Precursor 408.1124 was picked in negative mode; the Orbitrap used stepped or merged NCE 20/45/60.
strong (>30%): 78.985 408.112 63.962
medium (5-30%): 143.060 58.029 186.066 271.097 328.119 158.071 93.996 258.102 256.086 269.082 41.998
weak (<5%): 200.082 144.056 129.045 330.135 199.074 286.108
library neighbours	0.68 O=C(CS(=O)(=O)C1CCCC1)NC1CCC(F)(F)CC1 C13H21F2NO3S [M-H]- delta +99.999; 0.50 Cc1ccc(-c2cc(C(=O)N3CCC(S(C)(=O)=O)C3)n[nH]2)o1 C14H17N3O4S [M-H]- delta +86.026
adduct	[M-H]-
candidate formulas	C16H25Cl2F4NO2 (-0.4 ppm), C21H20N3O4P (+1.3 ppm), C20H19N5O3S (-2.9 ppm); 81 CHNOPSFCl formulas within 5 ppm
formula	C20H19N5O3S
diagnostic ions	41.998 = cyanate
groups	amide; aniline nitrogen; sulfonamide; benzene ring
smiles	CC(=O)N1N=C(c2ccccc2NS(C)(=O)=O)CC1c1cccc2nccnc12
